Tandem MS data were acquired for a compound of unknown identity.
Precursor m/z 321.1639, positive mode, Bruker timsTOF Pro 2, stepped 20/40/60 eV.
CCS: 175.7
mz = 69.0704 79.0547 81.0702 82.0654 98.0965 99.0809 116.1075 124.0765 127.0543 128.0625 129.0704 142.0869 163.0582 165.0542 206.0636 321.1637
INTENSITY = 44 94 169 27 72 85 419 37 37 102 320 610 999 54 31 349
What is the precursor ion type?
[M+H]+
Calculated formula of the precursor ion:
C17H25N2O2S+
Give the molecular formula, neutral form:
C17H24N2O2S
List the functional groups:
alcohol; urea; thioether; benzene ring; piperidine
Q: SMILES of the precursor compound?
O=C(NCC1SCCc2ccccc21)N1CCC(CO)CC1
